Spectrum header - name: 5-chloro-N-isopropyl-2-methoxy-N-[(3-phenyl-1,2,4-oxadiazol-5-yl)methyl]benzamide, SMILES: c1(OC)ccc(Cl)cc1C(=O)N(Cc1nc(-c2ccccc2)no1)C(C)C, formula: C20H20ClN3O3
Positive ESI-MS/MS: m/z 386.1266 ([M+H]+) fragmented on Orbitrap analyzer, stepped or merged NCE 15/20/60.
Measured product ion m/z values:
**30-100%** 169.0050
**5-30%** 386.1277 / 139.0056 / 125.9865
**0-5%** 171.9922 / 129.0100 / 113.0151 / 95.0489
